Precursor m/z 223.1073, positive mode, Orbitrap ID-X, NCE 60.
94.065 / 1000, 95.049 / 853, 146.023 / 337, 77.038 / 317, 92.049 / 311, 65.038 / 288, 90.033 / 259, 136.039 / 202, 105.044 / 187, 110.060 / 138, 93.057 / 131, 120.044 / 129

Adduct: [M+H]+
Neutral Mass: 222.1004
Formula: C11H14N2O3
Precursor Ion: C11H15N2O3+
Fragments: 146.023 C8H4NO2+, 95.049 C6H7O+, 94.065 C6H8N+, 92.049 C6H6N+, 77.038 C6H5+
Smiles: c1c(NC(=O)NC(C)C)cccc1C(=O)O
